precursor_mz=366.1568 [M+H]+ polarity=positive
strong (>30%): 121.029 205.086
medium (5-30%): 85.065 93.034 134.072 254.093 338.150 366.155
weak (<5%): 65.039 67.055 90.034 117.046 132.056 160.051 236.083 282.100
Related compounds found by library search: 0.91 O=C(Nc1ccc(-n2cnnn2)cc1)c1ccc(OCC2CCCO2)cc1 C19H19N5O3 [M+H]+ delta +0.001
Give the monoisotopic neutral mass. 365.1488
Suggest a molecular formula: C19H19N5O3
Compound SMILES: O=C(Nc1cccc(-n2cnnn2)c1)c1ccc(OCC2CCCO2)cc1
MS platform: Bruker timsTOF Pro 2
Collision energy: 20/40/60 eV combined
CCS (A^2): 180.2
